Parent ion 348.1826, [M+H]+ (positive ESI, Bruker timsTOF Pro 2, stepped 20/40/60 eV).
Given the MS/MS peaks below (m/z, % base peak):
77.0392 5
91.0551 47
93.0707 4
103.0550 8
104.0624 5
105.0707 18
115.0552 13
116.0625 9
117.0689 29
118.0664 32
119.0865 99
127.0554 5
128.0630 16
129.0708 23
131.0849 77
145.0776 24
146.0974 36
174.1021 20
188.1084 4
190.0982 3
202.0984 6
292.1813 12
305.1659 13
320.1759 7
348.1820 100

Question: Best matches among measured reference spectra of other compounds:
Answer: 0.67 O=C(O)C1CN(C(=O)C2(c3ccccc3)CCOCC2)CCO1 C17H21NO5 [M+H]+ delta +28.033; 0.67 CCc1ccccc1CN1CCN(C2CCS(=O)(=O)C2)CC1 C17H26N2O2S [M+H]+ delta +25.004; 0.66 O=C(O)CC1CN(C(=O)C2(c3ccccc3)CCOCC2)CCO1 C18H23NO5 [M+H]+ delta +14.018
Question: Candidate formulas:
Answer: C20H21N5O (+2.1 ppm), C15H21F4N5 (+5.8 ppm), C14H26ClN5O3 (+8.4 ppm); 40 CHNOPSFCl formulas within 10 ppm
Question: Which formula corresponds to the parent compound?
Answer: C20H21N5O
Question: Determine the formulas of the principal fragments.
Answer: 146.0974 C10H12N+, 131.0849 C10H11+, 119.0865 C9H11+, 117.0689 C9H9+, 91.0551 C7H7+
Question: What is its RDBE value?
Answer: 13
Question: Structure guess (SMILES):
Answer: c1cc(C)ccc1-c1nnn(CC(=O)NC2CC2c2ccccc2C)n1
